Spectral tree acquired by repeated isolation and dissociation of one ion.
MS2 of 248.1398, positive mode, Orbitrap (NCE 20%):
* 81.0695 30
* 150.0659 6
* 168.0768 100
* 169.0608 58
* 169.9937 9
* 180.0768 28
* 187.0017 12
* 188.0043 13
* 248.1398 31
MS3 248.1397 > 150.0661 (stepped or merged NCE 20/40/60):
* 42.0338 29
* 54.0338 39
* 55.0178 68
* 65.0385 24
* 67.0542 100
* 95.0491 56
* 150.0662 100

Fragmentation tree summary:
C13H18N3O2+ -(C6H10O)-> C7H8N3O+
- Adduct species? [M+H-H2O]+
- Give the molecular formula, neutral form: C13H19N3O3
- Deduced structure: c1(C)c(C)n[nH]c(=O)c1C(=O)NCC1CCCC1O
